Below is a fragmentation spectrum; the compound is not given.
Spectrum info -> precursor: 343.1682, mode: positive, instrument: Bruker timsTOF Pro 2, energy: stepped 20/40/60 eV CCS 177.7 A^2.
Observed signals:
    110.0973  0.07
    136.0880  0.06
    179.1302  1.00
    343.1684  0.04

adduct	[M+H]+
neutral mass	342.1604
precursor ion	C17H20FN6O+
fragments	110.0973 C7H12N+
formula	C17H19FN6O
rdbe	11
groups	tertiary amine, benzene ring, piperidine, aryl fluoride
smiles	Fc1ccccc1-c1noc(CN2CCCC(Cn3cncn3)C2)n1
